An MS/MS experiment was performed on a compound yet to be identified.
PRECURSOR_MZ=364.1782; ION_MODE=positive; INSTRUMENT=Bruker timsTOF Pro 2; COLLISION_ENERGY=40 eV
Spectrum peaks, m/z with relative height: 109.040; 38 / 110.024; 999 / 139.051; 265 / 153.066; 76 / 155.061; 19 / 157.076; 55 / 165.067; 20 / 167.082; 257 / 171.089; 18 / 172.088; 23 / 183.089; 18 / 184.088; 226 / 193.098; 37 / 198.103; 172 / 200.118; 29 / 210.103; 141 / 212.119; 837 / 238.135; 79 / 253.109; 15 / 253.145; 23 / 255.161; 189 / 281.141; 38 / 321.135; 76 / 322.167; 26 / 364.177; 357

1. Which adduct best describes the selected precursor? [M+H]+
2. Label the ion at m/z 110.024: C5H4NO2+
3. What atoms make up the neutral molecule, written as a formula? C20H21N5O2
4. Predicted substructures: amide; benzene ring
5. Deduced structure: C1CN(C(=O)c2ncoc2C)CCN(c2ccc(-c3ccccc3)nn2)C1
